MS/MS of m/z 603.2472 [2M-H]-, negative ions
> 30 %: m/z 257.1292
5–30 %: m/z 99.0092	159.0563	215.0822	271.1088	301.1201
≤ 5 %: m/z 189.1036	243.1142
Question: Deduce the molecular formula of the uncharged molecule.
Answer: C16H18N2O4
Question: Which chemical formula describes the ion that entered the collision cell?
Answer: C32H35N4O8-
Question: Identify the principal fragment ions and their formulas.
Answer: 301.1201 C16H17N2O4-, 271.1088 C15H15N2O3-, 257.1292 C15H17N2O2-, 159.0563 C9H7N2O-, 99.0092 C4H3O3-
Question: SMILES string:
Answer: O=C(O)C1CC(=O)N(c2cccc(N3CCCCC3=O)c2)C1
Question: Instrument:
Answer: Bruker timsTOF Pro 2
Question: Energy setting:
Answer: 60 eV
Question: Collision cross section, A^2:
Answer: 232.4
